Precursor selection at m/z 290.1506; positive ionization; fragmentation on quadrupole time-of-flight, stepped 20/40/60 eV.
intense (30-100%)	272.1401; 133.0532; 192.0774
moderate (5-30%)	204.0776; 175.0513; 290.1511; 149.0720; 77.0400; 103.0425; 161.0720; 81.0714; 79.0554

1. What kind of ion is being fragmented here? [M+H]+
2. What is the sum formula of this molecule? C15H19N3O3
3. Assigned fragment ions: 272.1401 C15H18N3O2+; 204.0776 C10H10N3O2+; 192.0774 C9H10N3O2+
4. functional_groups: alcohol, methoxy, benzene ring
5. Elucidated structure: COc1ccc(-c2nnc(NCCC3(CO)CC3)o2)cc1
6. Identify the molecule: [1-(2-{[5-(4-methoxyphenyl)-1,3,4-oxadiazol-2-yl]amino}ethyl)cyclopropyl]methanol
